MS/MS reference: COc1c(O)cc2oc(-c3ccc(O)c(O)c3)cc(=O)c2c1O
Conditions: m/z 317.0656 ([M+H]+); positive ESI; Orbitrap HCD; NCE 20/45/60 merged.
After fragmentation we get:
84.0206 = 2, 112.0156 = 6, 127.0027 = 2, 137.0235 = 6, 140.0106 = 9, 168.0056 = 29, 169.0134 = 3, 186.0162 = 17, 302.0423 = 76 <C15H10O7+>, 317.0657 = 100 <C16H13O7+>
